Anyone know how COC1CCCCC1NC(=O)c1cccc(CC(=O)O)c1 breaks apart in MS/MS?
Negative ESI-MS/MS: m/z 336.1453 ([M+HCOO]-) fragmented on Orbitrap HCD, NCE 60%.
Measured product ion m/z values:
mz|Abundance|label
41.9981|622|CNO-
44.9977|201|CHO2-
91.0548|97|C7H7-
133.0530|385|C8H7NO-
134.0608|680|C8H8NO-
136.0404|36|
214.1236|349|C14H16NO-
246.1151|55|
246.1500|1000|C15H20NO2-
278.1402|456|C15H20NO4-
